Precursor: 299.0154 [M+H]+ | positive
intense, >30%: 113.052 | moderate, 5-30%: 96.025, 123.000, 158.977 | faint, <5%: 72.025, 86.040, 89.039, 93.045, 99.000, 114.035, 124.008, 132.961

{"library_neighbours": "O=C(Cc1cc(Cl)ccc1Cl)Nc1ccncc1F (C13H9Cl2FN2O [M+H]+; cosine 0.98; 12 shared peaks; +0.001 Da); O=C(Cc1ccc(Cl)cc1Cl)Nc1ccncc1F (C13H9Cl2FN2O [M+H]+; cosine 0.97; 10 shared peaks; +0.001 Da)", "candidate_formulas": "C13H9Cl2FN2O (+1.8 ppm), C9H11ClO9 (-3.5 ppm), C12H11O5PS (+5.5 ppm); 77 CHNOPSFCl formulas within 10 ppm", "formula": "C13H9Cl2FN2O", "fragments": "113.052 C5H6FN2+; 96.025 C5H3FN+; 93.045 C5H5N2+", "smiles": "O=C(Cc1ccc(Cl)c(Cl)c1)Nc1ccncc1F", "instrument": "Bruker timsTOF Pro 2", "collision_energy": "60 eV", "ccs": "167.6"}
